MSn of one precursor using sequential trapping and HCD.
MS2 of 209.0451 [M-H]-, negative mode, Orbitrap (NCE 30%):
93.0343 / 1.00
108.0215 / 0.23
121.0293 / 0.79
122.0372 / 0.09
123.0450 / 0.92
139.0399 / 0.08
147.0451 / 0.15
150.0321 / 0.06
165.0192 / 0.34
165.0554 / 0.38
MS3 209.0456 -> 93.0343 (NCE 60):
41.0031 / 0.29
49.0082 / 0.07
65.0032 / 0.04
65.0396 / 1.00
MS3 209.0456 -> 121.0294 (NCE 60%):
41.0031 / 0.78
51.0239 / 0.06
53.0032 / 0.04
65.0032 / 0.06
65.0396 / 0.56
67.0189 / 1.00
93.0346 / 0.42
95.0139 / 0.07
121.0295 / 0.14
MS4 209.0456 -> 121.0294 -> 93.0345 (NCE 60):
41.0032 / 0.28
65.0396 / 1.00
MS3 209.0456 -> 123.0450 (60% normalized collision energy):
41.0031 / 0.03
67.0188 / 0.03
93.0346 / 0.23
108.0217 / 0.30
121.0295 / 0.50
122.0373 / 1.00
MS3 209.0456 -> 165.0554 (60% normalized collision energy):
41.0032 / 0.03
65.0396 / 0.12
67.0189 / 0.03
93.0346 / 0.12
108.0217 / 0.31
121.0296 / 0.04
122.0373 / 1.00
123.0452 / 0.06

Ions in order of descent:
C10H9O5- -(C4H4O4)-> C6H5O-
C10H9O5- -(C3H4O3)-> C7H5O2- -(CO)-> C6H5O-
C10H9O5- -(C3H2O3)-> C7H7O2-
C10H9O5- -(CO2)-> C9H9O3-
Q: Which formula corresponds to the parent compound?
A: C10H10O5
Q: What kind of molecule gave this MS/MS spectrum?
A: Benzoic acids and derivatives
Q: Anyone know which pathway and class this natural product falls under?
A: Shikimates and Phenylpropanoids > Coumarins > Isocoumarins
Q: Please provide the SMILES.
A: CC1OC(=O)c2c(O)ccc(O)c2C1O
Q: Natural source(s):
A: Paraconiothyrium sporulosum
